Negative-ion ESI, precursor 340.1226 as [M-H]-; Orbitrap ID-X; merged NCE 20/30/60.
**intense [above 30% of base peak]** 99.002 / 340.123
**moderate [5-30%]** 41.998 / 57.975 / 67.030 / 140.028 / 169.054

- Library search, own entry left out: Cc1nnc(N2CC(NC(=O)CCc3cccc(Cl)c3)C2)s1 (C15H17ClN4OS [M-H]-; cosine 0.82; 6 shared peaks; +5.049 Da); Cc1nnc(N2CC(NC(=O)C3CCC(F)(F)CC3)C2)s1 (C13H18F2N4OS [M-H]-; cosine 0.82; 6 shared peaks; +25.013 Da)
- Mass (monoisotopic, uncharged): 341.1310
- Formulas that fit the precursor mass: C11H21ClF5N3O (+1.6 ppm), C15H21FN3O3P (-1.7 ppm), C9H20F5N5OS (-2.9 ppm), C17H19N5OS (-3.4 ppm), C9H21ClFN9S (-4.2 ppm); 27 CHNOPSFCl formulas within 5 ppm
- Which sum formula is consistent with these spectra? C17H19N5OS
- Annotate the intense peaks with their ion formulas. 99.002 C3H3N2S-, 67.030 C3H3N2-, 41.998 CNO-
- Title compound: N-[1-(5-methyl-1,3,4-thiadiazol-2-yl)azetidin-3-yl]-2-(1-methyl-1H-indol-3-yl)acetamide
- Predicted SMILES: Cc1nnc(N2CC(NC(=O)Cc3cn(C)c4ccccc34)C2)s1
